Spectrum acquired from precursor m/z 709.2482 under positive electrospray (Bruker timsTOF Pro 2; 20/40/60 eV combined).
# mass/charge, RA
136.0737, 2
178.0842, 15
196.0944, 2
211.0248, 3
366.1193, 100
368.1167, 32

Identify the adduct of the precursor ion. [2M+Na]+. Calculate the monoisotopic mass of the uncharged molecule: 343.1299. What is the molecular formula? C15H22ClN3O4. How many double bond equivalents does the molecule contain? 6. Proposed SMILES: Cc1nn(CC(=O)N(CCC(=O)O)CC2CCCO2)c(C)c1Cl.
